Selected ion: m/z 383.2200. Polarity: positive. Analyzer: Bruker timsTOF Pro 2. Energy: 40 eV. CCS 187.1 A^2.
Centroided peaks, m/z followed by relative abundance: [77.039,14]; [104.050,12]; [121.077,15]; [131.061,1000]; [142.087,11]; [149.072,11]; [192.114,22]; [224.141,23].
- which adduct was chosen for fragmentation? [M+H]+
- Top-ranked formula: C20H26N6O2
- Write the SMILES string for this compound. C(CN1C(=O)CC(CNCc2cccc3cn[nH]c23)C1c1cnn(C)c1)OC
